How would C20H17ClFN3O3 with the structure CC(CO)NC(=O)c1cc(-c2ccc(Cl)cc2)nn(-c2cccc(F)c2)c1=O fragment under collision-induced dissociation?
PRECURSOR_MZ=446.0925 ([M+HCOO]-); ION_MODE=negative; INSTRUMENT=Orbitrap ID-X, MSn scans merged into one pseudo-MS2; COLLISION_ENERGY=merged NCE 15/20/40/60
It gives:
400.085	80
100.040	100
44.998	57
